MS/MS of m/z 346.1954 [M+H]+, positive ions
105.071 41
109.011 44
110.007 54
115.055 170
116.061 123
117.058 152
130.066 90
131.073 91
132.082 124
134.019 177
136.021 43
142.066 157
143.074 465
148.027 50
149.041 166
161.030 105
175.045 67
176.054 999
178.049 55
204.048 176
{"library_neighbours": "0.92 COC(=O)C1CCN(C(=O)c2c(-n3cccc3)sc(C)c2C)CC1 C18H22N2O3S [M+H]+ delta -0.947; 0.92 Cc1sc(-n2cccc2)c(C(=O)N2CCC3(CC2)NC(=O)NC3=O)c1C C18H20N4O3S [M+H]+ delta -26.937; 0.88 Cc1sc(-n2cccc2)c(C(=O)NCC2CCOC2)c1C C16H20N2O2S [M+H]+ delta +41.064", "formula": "C19H27N3OS", "rdbe": "8", "groups": "amide, tertiary amine, piperidine, thiophene", "smiles": "CCN1CCCC(CNC(=O)c2c(-n3cccc3)sc(C)c2C)C1", "instrument": "Bruker timsTOF Pro 2", "collision_energy": "60 eV", "ccs": "182.3"}
